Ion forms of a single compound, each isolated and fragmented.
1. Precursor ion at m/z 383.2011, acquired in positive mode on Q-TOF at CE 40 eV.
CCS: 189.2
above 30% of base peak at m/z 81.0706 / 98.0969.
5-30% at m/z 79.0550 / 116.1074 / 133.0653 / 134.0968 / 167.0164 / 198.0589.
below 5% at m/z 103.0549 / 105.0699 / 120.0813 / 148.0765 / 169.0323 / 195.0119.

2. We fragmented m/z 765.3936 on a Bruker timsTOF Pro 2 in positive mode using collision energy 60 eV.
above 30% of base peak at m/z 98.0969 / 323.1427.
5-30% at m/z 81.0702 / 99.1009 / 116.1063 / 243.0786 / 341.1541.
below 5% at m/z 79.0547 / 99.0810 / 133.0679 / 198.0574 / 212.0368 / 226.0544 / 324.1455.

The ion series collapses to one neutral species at 382.1938 from 383.2011 as [M+H]+; 382.1932 from 765.3936 as [2M+H]+.
{"formula": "C19H30N2O4S", "fragments": "from the [M+H]+ precursor, 198.0589 C9H12NO2S+, 133.0653 C9H9O+, 98.0969 C6H12N+, 81.0706 C6H9+, 79.0550 C6H7+", "smiles": "CNS(=O)(=O)c1ccc(CCC(=O)NC2CC(OC(C)C)C2(C)C)cc1", "name": "N-[2,2-dimethyl-3-(propan-2-yloxy)cyclobutyl]-3-[4-(methylsulfamoyl)phenyl]propanamide"}
